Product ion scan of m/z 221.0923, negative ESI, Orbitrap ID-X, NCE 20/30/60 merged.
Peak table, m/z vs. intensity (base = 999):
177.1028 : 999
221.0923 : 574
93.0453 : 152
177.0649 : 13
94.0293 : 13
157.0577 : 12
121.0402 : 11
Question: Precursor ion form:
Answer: [M-H]-
Question: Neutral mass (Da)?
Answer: 222.1004
Question: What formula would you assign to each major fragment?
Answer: 177.1028 C10H13N2O-, 93.0453 C5H5N2-
Question: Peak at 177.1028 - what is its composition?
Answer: C10H13N2O-
Question: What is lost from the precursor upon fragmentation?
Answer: CO2 (carbon dioxide) to 177.1028
Question: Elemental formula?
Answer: C11H14N2O3
Question: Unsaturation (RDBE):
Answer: 6
Question: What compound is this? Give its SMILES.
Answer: CC(C)(C)C(=O)Nc1ccncc1C(=O)O
